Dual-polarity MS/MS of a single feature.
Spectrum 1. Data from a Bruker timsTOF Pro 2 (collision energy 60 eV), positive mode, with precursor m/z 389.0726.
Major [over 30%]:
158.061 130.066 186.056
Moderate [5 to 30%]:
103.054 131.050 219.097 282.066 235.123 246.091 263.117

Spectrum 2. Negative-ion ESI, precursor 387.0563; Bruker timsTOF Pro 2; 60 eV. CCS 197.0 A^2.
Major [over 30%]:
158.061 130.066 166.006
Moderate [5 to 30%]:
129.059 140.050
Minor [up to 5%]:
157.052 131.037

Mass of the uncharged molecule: 388.0653 from 389.0726 as [M+H]+, 388.0636 from 387.0563 as [M-H]-.
Q: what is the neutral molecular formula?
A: C19H17ClN2O3S
Q: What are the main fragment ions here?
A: from the [M+H]+ precursor, 263.117 C17H15N2O+, 235.123 C16H15N2+, 186.056 C11H8NO2+, 158.061 C10H8NO+, 130.066 C9H8N+
Q: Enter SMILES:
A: Cc1nc(-c2ccco2)ccc1C(=O)Nc1ccc(Cl)c(CS(C)=O)c1
